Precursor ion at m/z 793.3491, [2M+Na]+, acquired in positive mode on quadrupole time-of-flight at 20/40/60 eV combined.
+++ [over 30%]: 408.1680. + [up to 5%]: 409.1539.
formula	C24H23N3O2
